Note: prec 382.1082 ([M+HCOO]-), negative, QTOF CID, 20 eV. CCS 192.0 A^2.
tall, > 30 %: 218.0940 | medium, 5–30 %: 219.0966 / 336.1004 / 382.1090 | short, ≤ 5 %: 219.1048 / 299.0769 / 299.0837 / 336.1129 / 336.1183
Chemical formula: C15H19N3O4S
Which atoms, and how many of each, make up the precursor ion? C16H20N3O6S-
Molecular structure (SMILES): Cc1c(C(=O)NCCc2ccco2)cnn1C1CCS(=O)(=O)C1
